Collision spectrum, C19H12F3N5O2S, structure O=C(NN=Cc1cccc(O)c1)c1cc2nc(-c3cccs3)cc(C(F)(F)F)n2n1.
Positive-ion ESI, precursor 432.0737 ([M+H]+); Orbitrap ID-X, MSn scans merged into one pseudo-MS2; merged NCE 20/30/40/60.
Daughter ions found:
intense, > 30 % at m/z 314.0207 432.0738 [C19H13F3N5O2S+].
moderate, 5–30 % at m/z 241.0042 248.0088 [C11H4F2N3S+] 120.0441 [C7H6NO+] 188.9979 296.0103 [C12H5F3N3OS+] 111.0438 295.0261 [C12H6F3N4S+] 65.0384 [C5H5+].
faint, ≤ 5 % at m/z 122.0057 286.0259 268.0152 [C11H5F3N3S+] 121.0394 270.0309 [C11H7F3N3S+] 213.9933.
